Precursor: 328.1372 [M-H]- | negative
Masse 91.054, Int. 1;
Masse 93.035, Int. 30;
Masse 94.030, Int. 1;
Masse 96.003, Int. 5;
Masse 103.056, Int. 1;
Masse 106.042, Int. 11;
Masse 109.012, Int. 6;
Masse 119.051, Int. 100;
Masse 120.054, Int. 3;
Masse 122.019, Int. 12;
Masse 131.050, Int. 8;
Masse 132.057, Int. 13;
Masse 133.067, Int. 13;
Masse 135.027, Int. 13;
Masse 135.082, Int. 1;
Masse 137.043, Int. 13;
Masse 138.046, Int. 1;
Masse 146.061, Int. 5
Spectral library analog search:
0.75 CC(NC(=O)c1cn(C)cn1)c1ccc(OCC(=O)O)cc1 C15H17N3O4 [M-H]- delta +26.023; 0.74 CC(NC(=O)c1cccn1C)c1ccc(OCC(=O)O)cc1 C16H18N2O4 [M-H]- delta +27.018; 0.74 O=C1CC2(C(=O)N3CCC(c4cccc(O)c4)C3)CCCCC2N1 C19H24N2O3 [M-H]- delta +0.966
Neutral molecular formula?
C19H23NO2S
Top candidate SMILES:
Cc1ccc(C2CCCN2C(=O)CCCc2ccc(O)cc2)s1
Instrument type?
Bruker timsTOF Pro 2
Collision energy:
60 eV
CCS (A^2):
181.1
